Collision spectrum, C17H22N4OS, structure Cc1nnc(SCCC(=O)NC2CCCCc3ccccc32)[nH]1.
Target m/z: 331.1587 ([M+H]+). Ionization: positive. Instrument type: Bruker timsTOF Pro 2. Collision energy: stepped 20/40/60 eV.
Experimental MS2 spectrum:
**Minor (below 5%)** 72.045 [C3H6NO+], 116.062 [C9H8+], 128.063 [C10H8+], 129.070 [C10H9+], 143.086 [C11H11+]
**Intermediate (5-30%)** 91.055 [C7H7+], 105.071 [C8H9+], 115.055 [C9H7+], 117.071 [C9H9+], 130.078 [C10H10+], 170.039 [C6H8N3OS+], 187.065 [C6H11N4OS+], 216.139 [C14H18NO+], 331.159 [C17H23N4OS+]
**Dominant (above 30% of base peak)** 116.028 [C3H6N3S+], 145.102 [C11H13+]
